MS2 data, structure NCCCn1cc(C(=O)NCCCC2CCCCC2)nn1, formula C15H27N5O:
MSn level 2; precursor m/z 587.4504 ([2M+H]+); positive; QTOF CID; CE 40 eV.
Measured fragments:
above 30% of base peak: [125.071	266.223	294.229 [C15H28N5O+]]
5-30%: [97.077	124.089	142.160 [C9H20N+]	277.203 [C15H25N4O+]]
below 5%: [83.087 [C6H11+]	180.140	223.180]
CCS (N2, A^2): 252.5
